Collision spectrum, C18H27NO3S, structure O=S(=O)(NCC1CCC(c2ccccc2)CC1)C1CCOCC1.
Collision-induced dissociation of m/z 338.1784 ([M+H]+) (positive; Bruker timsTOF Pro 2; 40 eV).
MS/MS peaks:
ProductMz;Height;Ion
199.1497;102;
131.0884;308;
131.0839;151;C10H11+
117.0727;191;
105.0716;166;
95.0835;327;C7H11+
91.0591;180;C4H11S+
91.0551;1000;C7H7+
69.0696;250;C5H9+
67.0539;369;C5H7+
CCS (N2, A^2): 177.8
